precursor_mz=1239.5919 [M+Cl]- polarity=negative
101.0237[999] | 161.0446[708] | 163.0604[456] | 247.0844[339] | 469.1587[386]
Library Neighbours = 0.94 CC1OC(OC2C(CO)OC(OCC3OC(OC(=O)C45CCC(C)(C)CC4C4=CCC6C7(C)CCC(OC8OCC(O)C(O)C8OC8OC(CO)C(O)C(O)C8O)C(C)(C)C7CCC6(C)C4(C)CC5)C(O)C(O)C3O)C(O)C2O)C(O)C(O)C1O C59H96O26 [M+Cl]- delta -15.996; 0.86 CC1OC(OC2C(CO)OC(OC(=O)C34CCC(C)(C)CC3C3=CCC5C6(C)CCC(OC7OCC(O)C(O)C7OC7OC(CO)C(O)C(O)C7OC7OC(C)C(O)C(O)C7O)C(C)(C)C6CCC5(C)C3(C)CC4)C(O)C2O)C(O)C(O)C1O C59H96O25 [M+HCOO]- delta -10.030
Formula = C59H96O25
Class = Prenol lipids
Np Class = Terpenoids / Triterpenoids
Groups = ester, alcohol, glycoside
Smiles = CC1OC(OC2C(CO)OC(OCC3OC(OC(=O)C45CCC(C)(C)CC4C4=CCC6C7(C)CCC(OC8OCC(O)C(O)C8OC8OC(C)C(O)C(O)C8O)C(C)(C)C7CCC6(C)C4(C)CC5)C(O)C(O)C3O)C(O)C2O)C(O)C(O)C1O
Name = Hederasaponin B
Reported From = Hedera helix, Eleutherococcus senticosus and 13 more
Instrument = Orbitrap ID-X
Collision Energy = merged NCE 20/30/60
